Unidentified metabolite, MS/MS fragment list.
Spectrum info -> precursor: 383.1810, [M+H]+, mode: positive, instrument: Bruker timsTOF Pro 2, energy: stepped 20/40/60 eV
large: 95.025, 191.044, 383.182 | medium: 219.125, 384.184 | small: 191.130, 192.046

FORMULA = C17H21F3N6O
SMILES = O=C(c1cnn(CCC(F)(F)F)c1)N1CCC(c2nncn2C2CC2)CC1
